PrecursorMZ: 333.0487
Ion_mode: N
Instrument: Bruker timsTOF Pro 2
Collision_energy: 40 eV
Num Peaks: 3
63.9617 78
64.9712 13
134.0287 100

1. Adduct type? [M-H]-
2. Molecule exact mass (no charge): 334.0554
3. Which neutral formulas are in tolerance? C13H16ClFN2O3S (+1.7 ppm), C11H12F2N4O4S (+3.7 ppm), C12H13F3N4S2 (+7.8 ppm); 110 CHNOPSFCl formulas within 10 ppm
4. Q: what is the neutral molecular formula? C13H16ClFN2O3S
5. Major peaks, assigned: 134.0287 C4H8NO2S-; 64.9712 HO2S-; 63.9617 O2S-
6. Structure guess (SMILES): O=C(NCCc1c(F)cccc1Cl)N1CCS(=O)(=O)CC1
